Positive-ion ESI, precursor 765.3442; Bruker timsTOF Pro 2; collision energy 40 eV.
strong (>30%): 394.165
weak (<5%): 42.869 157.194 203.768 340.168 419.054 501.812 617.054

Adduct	[2M+Na]+
Formula	C19H22FN5O2
Precursor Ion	C38H44F2N10NaO4+
Rdbe	11
